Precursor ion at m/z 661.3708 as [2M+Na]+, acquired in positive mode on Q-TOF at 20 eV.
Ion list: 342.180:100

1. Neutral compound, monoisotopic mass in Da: 319.1896
2. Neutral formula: C17H25N3O3
3. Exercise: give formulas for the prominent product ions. 342.180 C17H25N3NaO3+
